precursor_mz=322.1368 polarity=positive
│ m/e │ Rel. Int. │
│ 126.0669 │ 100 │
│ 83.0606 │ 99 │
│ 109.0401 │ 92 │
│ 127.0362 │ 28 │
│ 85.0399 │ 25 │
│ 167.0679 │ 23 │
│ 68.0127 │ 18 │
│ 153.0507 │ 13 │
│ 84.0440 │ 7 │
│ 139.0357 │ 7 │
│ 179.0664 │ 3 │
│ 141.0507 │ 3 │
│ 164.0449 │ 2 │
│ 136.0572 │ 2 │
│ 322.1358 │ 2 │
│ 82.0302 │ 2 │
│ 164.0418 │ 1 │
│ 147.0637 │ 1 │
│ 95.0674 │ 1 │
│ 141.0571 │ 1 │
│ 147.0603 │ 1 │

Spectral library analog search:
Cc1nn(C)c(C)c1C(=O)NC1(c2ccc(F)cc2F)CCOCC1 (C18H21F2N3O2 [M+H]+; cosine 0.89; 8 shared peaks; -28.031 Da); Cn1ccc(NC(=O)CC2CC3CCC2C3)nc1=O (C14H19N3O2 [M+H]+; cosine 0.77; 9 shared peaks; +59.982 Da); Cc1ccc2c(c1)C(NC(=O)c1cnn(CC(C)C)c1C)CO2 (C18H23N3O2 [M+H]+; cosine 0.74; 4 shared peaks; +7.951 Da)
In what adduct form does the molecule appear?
[M+H]+
Formula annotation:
C16H17F2N3O2
Main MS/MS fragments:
127.0362 C7H5F2+; 109.0401 C5H5N2O+; 83.0606 C4H7N2+
What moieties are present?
amide; benzene ring; pyrazole; aryl fluoride
Which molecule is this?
N-[4-(2,4-difluorophenyl)oxan-4-yl]-5-methyl-1H-pyrazole-4-carboxamide
Putative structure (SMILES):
Cc1[nH]ncc1C(=O)NC1(c2ccc(F)cc2F)CCOCC1
Which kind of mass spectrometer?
Bruker timsTOF Pro 2
Collision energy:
40 eV
CCS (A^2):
181.6
